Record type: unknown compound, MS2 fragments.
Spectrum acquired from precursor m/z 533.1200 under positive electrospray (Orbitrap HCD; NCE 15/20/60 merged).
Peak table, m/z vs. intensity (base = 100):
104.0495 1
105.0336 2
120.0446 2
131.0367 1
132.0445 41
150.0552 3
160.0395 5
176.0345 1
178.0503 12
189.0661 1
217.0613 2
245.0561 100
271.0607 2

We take [M+H]+, so the intact neutral weighs 533.1200 - 1.0073 = 532.1127 Da.
323 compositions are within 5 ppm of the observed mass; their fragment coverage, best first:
C21H26Cl2N4O8 -0.1 ppm, 100%
C28H24N2O5S2 +0.1 ppm, 100%
C24H21FN2O11 -0.4 ppm, 100%
C20H20N8O8S +0.5 ppm, 100%
C27H20N2O10 +1.7 ppm, 100%
Rather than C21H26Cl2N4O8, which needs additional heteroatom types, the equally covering C27H20N2O10 is selected (+1.7 ppm, RDBE 19).
Subformula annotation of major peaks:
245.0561 C12H9N2O4+, loss of C15H12O6
178.0503 C9H8NO3+, loss of C18H13NO7
160.0395 C9H6NO2+, loss of C18H15NO8
150.0552 C8H8NO2+, loss of C19H13NO8
132.0445 C8H6NO+, loss of C19H15NO9
Assign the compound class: Benzene and substituted derivatives / Diphenylethers
The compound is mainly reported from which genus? Aspergillus
Taken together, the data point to Dethiosecoemestrin (C27H20N2O10; COc1ccc(C(=O)OC2C=COC=C3C=C4C(=O)N(C)C(=O)C(=O)N4C32)cc1Oc1cc(C=O)ccc1O).
Record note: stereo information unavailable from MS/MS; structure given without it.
